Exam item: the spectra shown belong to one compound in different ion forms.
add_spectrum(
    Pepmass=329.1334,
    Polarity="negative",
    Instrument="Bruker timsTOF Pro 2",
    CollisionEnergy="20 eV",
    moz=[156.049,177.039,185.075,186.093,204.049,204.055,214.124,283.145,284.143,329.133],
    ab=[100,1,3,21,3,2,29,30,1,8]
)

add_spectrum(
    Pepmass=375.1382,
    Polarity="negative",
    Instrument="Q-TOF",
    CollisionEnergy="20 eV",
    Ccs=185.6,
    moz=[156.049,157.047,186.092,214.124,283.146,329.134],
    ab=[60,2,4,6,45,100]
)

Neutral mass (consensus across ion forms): 330.1407 from 329.1334 as [M-H]-; 330.1400 from 375.1382 as [M+HCOO]-
Molecular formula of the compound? C18H22N2O2S. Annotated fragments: from the [M+HCOO]- precursor, 329.134 C18H21N2O2S-; 283.146 C17H19N2O2-; 186.092 C12H12NO-; 156.049 C7H10NOS-. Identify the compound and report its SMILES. C1(C(=O)NCC2CC2)CSCN1C(=O)C1CC1c1ccccc1.
